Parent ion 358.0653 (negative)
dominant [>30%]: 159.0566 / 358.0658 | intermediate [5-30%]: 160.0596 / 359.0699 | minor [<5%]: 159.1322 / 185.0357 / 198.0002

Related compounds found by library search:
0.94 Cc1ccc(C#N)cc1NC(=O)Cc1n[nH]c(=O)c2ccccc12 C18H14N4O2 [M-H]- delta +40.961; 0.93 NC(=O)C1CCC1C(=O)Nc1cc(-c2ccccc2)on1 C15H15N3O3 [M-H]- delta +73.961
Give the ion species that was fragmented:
[M-H]-
Candidate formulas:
C17H11F2N3O4 (+2.3 ppm), C12H20ClFNO6P (+7.0 ppm), C9H18ClF4N3O3S (+9.0 ppm); 120 CHNOPSFCl formulas within 10 ppm
Molecular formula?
C17H11F2N3O4
Which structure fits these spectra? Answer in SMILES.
O=C(Cc1n[nH]c(=O)c2ccccc12)Nc1ccc2c(c1)OC(F)(F)O2
Instrument:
Bruker timsTOF Pro 2
Collision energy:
20 eV
Collision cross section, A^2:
179.1
